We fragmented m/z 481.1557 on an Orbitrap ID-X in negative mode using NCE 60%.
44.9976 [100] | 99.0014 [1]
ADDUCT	[M+HCOO]-
NEUTRAL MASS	436.1581
FORMULA	C20H25FN4O4S
FRAGMENTS	44.9976 CHO2-
SMILES	C1CN(C(=O)OCC)CCN1C(=O)CSc1ncc(CO)n1Cc1ccc(F)cc1
